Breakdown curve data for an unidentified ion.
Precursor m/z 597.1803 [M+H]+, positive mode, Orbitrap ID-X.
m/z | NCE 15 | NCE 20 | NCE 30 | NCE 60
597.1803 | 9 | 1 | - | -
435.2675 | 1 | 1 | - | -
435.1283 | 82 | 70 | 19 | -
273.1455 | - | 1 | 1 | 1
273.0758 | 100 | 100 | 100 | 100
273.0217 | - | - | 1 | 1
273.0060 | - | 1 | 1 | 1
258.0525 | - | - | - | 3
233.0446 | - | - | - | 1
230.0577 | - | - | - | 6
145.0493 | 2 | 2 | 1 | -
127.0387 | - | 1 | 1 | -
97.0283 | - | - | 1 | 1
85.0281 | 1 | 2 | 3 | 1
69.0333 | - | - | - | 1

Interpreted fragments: 435.1283 C21H23O10+; 273.0758 C15H13O5+. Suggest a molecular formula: C27H32O15. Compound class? Organoheterocyclic compounds / Naphthopyrans. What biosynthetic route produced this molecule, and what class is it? Polyketides; Xanthones; Methyl xanthones. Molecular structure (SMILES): COc1cc(OC2OC(COC3OC(CO)C(O)C(O)C3O)C(O)C(O)C2O)c2c(c1)cc(O)c1c(=O)cc(C)oc12. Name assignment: Isorubrofusarin-6-O-|A-gentiobioside.
